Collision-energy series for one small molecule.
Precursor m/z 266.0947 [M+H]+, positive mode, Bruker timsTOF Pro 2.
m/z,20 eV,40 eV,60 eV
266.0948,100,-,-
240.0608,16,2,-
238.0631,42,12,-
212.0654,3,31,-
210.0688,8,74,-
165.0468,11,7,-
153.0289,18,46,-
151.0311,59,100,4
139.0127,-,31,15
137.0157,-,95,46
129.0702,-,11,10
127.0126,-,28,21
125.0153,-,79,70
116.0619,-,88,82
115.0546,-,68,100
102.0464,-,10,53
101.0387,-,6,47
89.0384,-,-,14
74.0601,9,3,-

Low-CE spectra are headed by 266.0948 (C14H17ClNO2+); high-CE spectra are headed by 115.0546 (C9H7+).
Q: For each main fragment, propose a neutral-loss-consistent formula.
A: 238.0631 C12H13ClNO2+, 210.0688 C11H13ClNO+, 165.0468 C10H10Cl+, 151.0311 C9H8Cl+, 137.0157 C8H6Cl+, 129.0702 C10H9+, 125.0153 C7H6Cl+, 116.0619 C9H8+
Q: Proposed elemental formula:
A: C14H16ClNO2
Q: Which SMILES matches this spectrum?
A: C(=O)(N1CC(O)C1)C1(c2ccc(Cl)cc2)CCC1
